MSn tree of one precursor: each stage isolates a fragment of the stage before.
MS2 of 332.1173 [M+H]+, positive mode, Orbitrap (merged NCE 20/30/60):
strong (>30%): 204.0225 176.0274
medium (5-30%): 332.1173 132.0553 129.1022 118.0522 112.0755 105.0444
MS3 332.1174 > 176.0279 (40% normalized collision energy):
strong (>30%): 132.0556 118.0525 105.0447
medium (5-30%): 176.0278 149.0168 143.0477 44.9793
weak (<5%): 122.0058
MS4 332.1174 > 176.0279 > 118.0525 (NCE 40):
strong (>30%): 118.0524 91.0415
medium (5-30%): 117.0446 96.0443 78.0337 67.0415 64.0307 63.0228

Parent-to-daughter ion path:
C15H18N5O2S+ -(C7H12N2O2)-> C8H6N3S+ -(CNS)-> C7H6N2+
Anyone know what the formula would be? C15H17N5O2S. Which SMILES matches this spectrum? NC(=O)C1CCN(C(=O)c2snc(-c3ccccn3)c2N)CC1. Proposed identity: 1-[4-AMINO-3-(PYRIDIN-2-YL)-1,2-THIAZOLE-5-CARBONYL]PIPERIDINE-4-CARBOXAMIDE.
